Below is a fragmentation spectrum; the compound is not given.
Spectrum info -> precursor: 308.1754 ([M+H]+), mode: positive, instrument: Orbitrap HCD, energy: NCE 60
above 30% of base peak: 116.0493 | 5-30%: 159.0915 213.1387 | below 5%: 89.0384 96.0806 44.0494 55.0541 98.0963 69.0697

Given [M+H]+, one obtains M = 308.1754 - 1.0073 = 307.1681 Da.
Elemental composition C19H21N3O (-1.1 ppm, RDBE 11), picked from 8 formulas within 5 ppm.
Observed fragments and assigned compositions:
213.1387 C14H17N2+, loss of C5H5NO
159.0915 C10H11N2+, loss of C9H11NO
116.0493 C8H6N+, loss of C11H16N2O
96.0806 C6H10N+, loss of C13H12N2O
89.0384 C7H5+, loss of C12H17N3O
What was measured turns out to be N#Cc1ccc(CN2CCCC(COc3ccncc3)C2)cc1, i.e. C19H21N3O.
